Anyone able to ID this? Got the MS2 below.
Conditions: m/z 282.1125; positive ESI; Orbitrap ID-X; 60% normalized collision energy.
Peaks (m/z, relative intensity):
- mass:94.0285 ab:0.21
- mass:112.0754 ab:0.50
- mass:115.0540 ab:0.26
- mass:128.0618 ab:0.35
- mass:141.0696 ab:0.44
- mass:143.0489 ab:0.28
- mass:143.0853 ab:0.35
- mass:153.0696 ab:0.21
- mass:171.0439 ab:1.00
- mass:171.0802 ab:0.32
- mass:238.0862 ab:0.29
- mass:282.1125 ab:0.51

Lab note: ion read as [M+H]+, so M = 282.1125 - 1.0073 = 281.1052 Da.
The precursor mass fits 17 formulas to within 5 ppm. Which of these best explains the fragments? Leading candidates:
C17H15NO3 +0.1 ppm, 100%
C8H17FN5O3P -0.3 ppm, 100%
C7H13F2N7O3 +1.5 ppm, 100%
C12H16ClN5O +3.2 ppm, 95%
C11H16N5O2P +3.8 ppm, 100%
Equal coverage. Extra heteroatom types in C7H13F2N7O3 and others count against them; C17H15NO3 stands (+0.1 ppm, RDBE 11).
Which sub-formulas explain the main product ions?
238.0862 C15H12NO2+, loss of C2H4O
153.0696 C12H9+, loss of C5H7NO3
How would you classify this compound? Organoheterocyclic compounds > Naphthopyrans > Naphthopyranones
Result: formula C17H15NO3, SMILES O=c1cc(N2CCOCC2)oc2c1ccc1ccccc12
